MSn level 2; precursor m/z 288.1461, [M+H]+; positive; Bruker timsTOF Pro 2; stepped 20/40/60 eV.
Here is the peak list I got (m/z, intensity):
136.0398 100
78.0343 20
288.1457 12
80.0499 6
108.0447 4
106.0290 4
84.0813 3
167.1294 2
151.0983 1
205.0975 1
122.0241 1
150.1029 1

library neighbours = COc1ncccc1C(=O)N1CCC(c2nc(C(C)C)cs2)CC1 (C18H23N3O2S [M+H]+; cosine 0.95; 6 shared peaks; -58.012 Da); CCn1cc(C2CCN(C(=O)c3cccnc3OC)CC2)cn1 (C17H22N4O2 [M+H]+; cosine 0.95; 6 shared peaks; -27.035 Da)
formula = C14H17N5O2
smiles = COc1ncccc1C(=O)N1CCCCC1c1nc[nH]n1
